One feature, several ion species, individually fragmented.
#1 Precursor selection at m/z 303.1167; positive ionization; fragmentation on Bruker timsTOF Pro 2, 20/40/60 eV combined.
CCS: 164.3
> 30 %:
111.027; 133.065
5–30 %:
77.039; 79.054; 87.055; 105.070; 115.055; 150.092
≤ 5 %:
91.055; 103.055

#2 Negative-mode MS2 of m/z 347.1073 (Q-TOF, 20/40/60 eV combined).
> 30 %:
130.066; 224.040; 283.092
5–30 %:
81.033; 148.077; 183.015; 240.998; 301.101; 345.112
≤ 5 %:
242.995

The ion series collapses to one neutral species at 302.1094 from 303.1167 as [M+H]+, 302.1091 from 347.1073 as [M+HCOO]-.
FORMULA	C16H18N2O2S
FRAGMENTS	from the [M+HCOO]- precursor, 301.101 C16H17N2O2S-; 283.092 C16H15N2OS-; 148.077 C9H10NO-; 130.066 C9H8N-
SMILES	CC(NC(=O)NC1c2ccccc2CC1O)c1cccs1
NAME	3-[(1S,2R)-2-hydroxy-2,3-dihydro-1H-inden-1-yl]-1-[1-(thiophen-2-yl)ethyl]urea
